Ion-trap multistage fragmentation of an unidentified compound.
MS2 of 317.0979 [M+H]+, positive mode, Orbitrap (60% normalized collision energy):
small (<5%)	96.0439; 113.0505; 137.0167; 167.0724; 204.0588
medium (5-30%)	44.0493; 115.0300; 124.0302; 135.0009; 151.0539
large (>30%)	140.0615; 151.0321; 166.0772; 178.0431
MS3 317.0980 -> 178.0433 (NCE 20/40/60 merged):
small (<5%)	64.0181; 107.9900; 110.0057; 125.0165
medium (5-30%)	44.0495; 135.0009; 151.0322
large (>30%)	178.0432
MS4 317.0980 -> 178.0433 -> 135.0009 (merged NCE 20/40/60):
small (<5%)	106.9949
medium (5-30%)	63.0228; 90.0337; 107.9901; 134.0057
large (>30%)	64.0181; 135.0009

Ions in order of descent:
C14H14FN6S+ -(C6H6FN3)-> C8H8N3S+ -(C2H5N)-> C6H3N2S+
formula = C14H13FN6S
smiles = Fc1cnc(N2CCN(c3ncnc4sccc34)CC2)nc1
